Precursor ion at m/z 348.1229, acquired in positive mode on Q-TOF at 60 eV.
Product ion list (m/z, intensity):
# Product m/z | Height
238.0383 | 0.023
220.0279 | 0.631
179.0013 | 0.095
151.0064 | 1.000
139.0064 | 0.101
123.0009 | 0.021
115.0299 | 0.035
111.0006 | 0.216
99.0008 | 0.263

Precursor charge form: [M+H]+
Neutral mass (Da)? 347.1149
Formula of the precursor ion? C16H19ClN5O2+
Based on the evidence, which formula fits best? C16H18ClN5O2
Report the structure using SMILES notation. Cc1nc(C(=O)N(C)CC(=O)NC2CC2)nn1-c1ccccc1Cl
